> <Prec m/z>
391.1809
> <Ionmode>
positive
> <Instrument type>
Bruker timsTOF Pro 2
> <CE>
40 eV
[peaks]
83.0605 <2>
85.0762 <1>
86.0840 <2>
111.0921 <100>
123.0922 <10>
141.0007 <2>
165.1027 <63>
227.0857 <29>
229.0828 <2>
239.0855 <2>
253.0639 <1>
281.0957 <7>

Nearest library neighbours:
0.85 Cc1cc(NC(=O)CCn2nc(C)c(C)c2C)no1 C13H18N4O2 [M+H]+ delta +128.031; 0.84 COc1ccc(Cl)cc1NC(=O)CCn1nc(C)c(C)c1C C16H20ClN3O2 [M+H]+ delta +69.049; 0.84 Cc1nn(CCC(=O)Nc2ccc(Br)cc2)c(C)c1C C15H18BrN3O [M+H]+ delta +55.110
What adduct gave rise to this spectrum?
[M+H]+
Exact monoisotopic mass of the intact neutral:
390.1726
Which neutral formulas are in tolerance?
C10H28FN8O3PS (+2.4 ppm), C13H25F3N4O6 (+2.6 ppm), C19H26N4O3S (+2.7 ppm), C17H28F5O2P (-2.8 ppm), C22H22F4N2 (+4.4 ppm); 104 CHNOPSFCl formulas within 10 ppm
Provide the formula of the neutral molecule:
C19H26N4O3S
Report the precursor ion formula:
C19H27N4O3S+
Structure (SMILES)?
Cc1nn(CCC(=O)N2CCN(S(=O)(=O)c3ccccc3)CC2)c(C)c1C
